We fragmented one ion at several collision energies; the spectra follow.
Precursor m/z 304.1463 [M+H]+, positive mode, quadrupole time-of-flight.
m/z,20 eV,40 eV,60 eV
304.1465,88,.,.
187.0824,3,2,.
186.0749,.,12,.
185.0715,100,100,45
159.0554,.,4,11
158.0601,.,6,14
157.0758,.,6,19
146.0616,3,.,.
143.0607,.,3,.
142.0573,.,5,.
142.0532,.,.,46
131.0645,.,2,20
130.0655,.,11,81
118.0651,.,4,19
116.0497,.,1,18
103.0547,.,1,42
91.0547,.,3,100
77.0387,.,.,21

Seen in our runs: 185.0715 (C11H9N2O+) tops the low-energy scan, 91.0547 (C7H7+) tops the high-energy scan.
Fragments: 185.0715 C11H9N2O+; 157.0758 C10H9N2+; 91.0547 C7H7+; 77.0387 C6H5+
Formula: C16H18FN3O2
Smiles: Cc1ccccc1-n1cc(C(=O)N2CCOC(CF)C2)cn1
